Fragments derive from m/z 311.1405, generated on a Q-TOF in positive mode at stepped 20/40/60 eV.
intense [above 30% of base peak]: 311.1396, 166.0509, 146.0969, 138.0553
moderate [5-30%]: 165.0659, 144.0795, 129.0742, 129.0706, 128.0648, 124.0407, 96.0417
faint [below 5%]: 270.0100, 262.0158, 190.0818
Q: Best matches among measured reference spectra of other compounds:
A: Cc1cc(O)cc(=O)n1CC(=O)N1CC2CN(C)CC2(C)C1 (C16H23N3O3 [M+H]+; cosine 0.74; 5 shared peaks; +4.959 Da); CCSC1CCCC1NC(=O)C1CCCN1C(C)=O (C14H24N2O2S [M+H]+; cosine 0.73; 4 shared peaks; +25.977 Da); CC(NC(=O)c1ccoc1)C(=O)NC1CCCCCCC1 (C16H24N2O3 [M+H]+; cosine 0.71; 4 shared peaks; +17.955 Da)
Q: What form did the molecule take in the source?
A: [M+H-H2O]+
Q: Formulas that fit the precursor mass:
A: C18H20F4O (-3.8 ppm), C18H20N2O4 (+4.5 ppm), C15H21F5O2 (-7.3 ppm); 50 CHNOPSFCl formulas within 10 ppm
Q: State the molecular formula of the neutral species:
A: C18H20N2O4
Q: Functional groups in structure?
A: amide, alcohol, benzene ring, pyridine
Q: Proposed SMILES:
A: Cc1cc(O)cc(=O)n1CC(=O)NC1c2ccccc2CCC1O
